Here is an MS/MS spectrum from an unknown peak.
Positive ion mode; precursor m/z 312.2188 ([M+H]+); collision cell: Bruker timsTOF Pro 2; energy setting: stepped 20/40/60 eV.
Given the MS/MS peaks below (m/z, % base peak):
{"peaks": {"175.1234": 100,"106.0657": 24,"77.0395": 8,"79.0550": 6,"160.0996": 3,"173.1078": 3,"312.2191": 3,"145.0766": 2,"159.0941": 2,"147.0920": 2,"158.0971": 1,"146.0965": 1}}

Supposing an [M+H]+ ion, M works out to 312.2188 - 1.0073 = 311.2115 Da.
My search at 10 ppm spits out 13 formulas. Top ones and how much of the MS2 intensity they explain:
C18H25N5 +1.7 ppm, 94%
C15H26FN5O -2.0 ppm, 96%
C17H30ClN3 -4.2 ppm, 21%
C17H29NO4 +6.0 ppm, 20%
C15H29N5S -9.1 ppm, 90%
Rather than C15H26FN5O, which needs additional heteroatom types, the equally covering C18H25N5 is selected (+1.7 ppm, RDBE 9).
Key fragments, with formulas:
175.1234 C11H15N2+, loss of C7H11N3
160.0996 C10H12N2+, loss of C8H14N3
106.0657 C7H8N+, loss of C11H18N4
77.0395 C6H5+, loss of C12H21N5
Observed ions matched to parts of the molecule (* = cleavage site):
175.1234 *Cc1ccc(C)nc1N1CCCC1
160.0996 *c1ccc(C)nc1N1CCCC1
106.0657 *Cc1ccc(C)nc1*
Result: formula C18H25N5, SMILES Cc1ccc(CNc2ccnc(C(C)C)n2)c(N2CCCC2)n1
